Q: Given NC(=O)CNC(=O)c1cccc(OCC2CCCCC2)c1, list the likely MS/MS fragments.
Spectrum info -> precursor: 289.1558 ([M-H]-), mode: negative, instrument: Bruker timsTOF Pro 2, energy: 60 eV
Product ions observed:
**Big peaks [30-100%]** 92.027	148.040
**Mid-size peaks [5-30%]** 93.035	118.029	121.030	131.037	146.025
**Small peaks [0-5%]** 77.039	120.045
